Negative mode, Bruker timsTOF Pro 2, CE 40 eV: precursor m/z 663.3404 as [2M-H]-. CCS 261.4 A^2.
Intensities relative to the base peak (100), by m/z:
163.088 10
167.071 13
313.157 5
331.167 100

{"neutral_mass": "332.1736", "formula": "C18H24N2O4", "fragments": "331.167 C18H23N2O4-, 313.157 C18H21N2O3-, 167.071 C9H11O3-, 163.088 C9H11N2O-", "smiles": "C1CCCCC1(CC(=O)Nc1ccc(N(C)C(C)=O)cc1)C(=O)O"}
